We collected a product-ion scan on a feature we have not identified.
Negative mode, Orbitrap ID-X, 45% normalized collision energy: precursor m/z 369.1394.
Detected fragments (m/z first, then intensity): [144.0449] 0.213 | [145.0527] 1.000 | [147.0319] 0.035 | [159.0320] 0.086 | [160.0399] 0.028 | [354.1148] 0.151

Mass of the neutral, [M-H]- basis: 369.1394 + 1.0073 = 370.1467 Da
Formula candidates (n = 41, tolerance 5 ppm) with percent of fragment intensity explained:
C19H22N4O2S +0.9 ppm, 100%
C11H18N10O5 +1.4 ppm, 100%
C18H24ClFN2O3 +2.0 ppm, 100%
C17H24FN2O4P +2.4 ppm, 100%
C16H20F2N4O4 +3.8 ppm, 100%
No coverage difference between C19H22N4O2S and C11H18N10O5 was observed; formula = C19H22N4O2S (+0.9 ppm, RDBE 11).
Reading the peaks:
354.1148 C18H18N4O2S-, loss of a methyl radical (CH3)
144.0449 C9H6NO-, loss of C10H15N3OS
Answer: C19H22N4O2S, COc1ccc2[nH]cc(CC(=O)NC3CCN(c4nccs4)CC3)c2c1
